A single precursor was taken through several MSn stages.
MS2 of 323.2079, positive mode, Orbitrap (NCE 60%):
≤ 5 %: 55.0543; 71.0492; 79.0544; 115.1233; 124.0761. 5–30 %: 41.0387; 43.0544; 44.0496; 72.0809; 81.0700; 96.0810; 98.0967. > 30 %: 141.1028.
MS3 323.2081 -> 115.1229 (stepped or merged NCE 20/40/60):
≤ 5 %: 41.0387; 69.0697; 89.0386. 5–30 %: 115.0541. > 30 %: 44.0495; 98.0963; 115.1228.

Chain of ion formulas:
C16H27N4O3+ -(C10H12N2O3)-> C6H15N2+
1. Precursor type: [M+H]+
2. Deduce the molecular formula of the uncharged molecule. C16H26N4O3
3. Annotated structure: Cc1noc(C)c1NC(=O)N1CCCC(CNC(=O)C(C)C)C1
4. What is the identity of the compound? N-(3,5-dimethyl-1,2-oxazol-4-yl)-3-[(2-methylpropanamido)methyl]piperidine-1-carboxamide
